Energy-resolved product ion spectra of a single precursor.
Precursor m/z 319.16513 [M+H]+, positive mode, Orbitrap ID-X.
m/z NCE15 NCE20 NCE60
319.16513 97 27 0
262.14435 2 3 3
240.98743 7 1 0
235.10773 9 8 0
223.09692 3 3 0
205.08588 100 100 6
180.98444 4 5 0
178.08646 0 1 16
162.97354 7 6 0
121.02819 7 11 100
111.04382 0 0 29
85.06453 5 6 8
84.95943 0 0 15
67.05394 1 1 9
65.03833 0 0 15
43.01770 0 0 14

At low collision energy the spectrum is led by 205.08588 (C12H13O3+); at high energy, 121.02819 (C7H5O2+) takes over.
fragments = 205.08588 C12H13O3+, 178.08646 C10H12NO2+, 121.02819 C7H5O2+, 65.03833 C5H5+, 43.01770 C2H3O+
formula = C17H22N2O4
smiles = CN1CCN(C(=O)c2cccc(OCC3CCCO3)c2)CC1=O
